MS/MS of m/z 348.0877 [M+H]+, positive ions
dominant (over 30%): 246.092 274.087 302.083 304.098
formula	C20H13NO5
fragments	304.098 C19H14NO3+; 302.083 C19H12NO3+; 274.087 C18H12NO2+
class	1-benzopyrans
groups	lactone, phenol, aniline nitrogen, benzene ring
smiles	c1(O)ccc2c(c1)Oc1cc(O)ccc1C21OC(=O)c2ccc(N)cc21
name	6-Aminofluorescein
instrument	Orbitrap ID-X
collision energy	NCE 75%
